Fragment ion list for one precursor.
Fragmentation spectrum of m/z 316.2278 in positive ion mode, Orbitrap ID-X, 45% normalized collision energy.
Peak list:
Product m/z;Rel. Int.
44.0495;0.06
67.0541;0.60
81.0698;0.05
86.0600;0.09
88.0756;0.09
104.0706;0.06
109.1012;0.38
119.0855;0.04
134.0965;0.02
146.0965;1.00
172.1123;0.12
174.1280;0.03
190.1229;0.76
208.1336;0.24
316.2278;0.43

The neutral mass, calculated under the [M+H]+ assumption, is 316.2278 - 1.0073 = 315.2205 Da.
Against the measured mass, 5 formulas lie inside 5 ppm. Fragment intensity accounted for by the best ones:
C13H29N7S 0.0 ppm, 40%
C17H30FNO3 -1.4 ppm, 37%
C20H29NO2 +2.2 ppm, 100%
C10H27F2N7O2 +3.5 ppm, 16%
C15H30ClN5 +4.9 ppm, 52%
The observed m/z 208.1336 matches C12H18NO2+, which is contained in C20H29NO2 and absent from C15H30ClN5.
Going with C20H29NO2 here - most fragments fit it, +2.2 ppm off, RDBE 7.
Sub-formulas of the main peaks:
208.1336 C12H18NO2+, loss of C8H12
190.1229 C12H16NO+, loss of C8H14O
172.1123 C12H14N+, loss of C8H16O2
146.0965 C10H12N+, loss of C10H18O2
109.1012 C8H13+, loss of C12H17NO2
88.0756 C4H10NO+, loss of C16H20O
86.0600 C4H8NO+, loss of C16H22O
67.0541 C5H7+, loss of C15H23NO2
44.0495 C2H6N+, loss of C18H24O2
Each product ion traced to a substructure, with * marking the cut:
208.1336 *OCC(O)CN1CCc2ccccc2C1
190.1229 *CC(O)CN1CCc2ccccc2C1
172.1123 *CC(*)CN1CCc2ccccc2C1
146.0965 *CN1CCc2ccccc2C1
What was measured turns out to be OC(COCC1CC2CCC1C2)CN1CCc2ccccc2C1, i.e. C20H29NO2.
Positional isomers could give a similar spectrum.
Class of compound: Organoheterocyclic compounds / Tetrahydroisoquinolines
